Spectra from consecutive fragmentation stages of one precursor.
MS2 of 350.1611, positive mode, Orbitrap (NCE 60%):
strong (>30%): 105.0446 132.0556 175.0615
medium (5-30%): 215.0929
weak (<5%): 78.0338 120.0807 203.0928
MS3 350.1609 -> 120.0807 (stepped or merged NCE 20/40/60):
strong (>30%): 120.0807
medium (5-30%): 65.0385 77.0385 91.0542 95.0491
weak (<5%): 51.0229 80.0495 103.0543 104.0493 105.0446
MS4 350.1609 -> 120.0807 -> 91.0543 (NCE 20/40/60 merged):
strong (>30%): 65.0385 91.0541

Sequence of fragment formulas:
C19H20N5O2+ -(C11H10N4O2)-> C8H10N+ -(CH3N)-> C7H7+
Precursor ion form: [M+H]+. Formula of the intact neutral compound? C19H19N5O2. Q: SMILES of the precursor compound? Cc1ccccc1NC(=O)Cn1nc(-c2cccnc2)n(C2CC2)c1=O.
